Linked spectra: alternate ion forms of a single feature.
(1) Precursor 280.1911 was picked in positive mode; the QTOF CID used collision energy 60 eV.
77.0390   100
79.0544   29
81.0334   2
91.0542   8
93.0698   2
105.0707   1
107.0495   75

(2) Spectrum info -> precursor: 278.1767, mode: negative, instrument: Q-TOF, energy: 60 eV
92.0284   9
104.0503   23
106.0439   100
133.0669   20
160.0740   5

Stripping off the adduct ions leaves 279.1838 from 280.1911 as [M+H]+, 279.1840 from 278.1767 as [M-H]-.
- Which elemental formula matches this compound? C16H25NO3
- What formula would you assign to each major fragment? from the [M+H]+ precursor, 107.0495 C7H7O+; 91.0542 C7H7+; 79.0544 C6H7+; 77.0390 C6H5+
- 2D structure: CC(C)COc1cccc(CNC(C(=O)O)C(C)C)c1
